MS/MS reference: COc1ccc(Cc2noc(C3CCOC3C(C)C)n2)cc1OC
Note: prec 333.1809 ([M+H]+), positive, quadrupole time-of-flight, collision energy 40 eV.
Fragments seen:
219.078 54
204.054 54
193.098 184
189.030 38
188.059 316
178.075 90
177.072 92
173.035 132
166.087 41
163.053 55
162.079 575
160.064 58
151.076 999
147.056 184
136.052 37
135.045 40
108.057 65
107.050 125
95.086 31
91.055 38
